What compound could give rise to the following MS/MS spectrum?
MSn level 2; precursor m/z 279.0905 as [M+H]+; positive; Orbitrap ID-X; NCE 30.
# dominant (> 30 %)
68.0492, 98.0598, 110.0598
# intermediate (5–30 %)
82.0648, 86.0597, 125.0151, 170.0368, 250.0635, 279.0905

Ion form [M+H]+; neutral M computed as 279.0905 - 1.0073 = 278.0832.
19 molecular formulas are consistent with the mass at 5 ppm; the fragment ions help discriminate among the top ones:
C10H16FN2O4P +0.2 ppm, 100%
C11H16ClFN2O3 -0.4 ppm, 96%
C9H12F2N4O4 +2.0 ppm, 100%
C14H15ClN2O2 +3.7 ppm, 100%
C13H15N2O3P +4.3 ppm, 100%
Coverage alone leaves C14H15ClN2O2 and C9H12F2N4O4 tied. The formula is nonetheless C14H15ClN2O2 (+3.7 ppm, RDBE 8).
Here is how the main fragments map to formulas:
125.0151 C7H6Cl+, loss of C7H10N2O2; chlorobenzyl
110.0598 C6H8NO+, loss of C8H8ClNO
98.0598 C5H8NO+, loss of C9H8ClNO
82.0648 C5H8N+, loss of C9H8ClNO2
68.0492 C4H6N+, loss of C10H10ClNO2
Interpreted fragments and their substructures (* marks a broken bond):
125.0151 *Cc1cccc(Cl)c1
110.0598 *Cc1c(C)noc1C
98.0598 *c1c(C)noc1C
Result: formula C14H15ClN2O2, SMILES Cc1noc(C)c1CNC(=O)Cc1cccc(Cl)c1
